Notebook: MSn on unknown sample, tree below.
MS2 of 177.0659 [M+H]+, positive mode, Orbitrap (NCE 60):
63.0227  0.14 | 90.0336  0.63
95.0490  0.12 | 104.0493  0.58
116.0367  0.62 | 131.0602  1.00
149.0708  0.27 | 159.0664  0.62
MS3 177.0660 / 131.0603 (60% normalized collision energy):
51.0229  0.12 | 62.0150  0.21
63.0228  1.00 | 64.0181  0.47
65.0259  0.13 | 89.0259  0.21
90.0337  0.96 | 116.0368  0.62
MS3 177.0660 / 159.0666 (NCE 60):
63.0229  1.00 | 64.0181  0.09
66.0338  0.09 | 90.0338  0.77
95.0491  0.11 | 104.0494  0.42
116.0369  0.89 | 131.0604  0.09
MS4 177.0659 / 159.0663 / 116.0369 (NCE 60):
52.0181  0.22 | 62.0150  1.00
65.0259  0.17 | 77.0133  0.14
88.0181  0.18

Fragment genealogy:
C9H9N2O2+, minus CH2O2 gives C8H7N2+
FORMULA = C9H8N2O2
SMILES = Cn1cnc2c(C(=O)O)cccc21
